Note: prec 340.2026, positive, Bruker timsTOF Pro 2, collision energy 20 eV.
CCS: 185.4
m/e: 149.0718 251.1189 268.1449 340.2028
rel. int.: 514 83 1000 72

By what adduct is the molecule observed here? [M+H]+. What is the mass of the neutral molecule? 339.1947. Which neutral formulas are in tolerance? C15H28F3N3S (-0.8 ppm), C20H25N3O2 (+1.9 ppm), C18H30NO3P (-3.0 ppm), C10H23F2N9O2 (+3.1 ppm), C16H31ClFNO3 (-6.9 ppm); 29 CHNOPSFCl formulas within 10 ppm. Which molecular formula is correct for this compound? C20H25N3O2. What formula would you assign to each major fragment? 268.1449 C16H18N3O+; 251.1189 C16H15N2O+; 149.0718 C8H9N2O+. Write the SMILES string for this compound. C1CCc2n[nH]c(C(=O)N3CC(c4ccccc4)OCC3(C)C)c2C1.
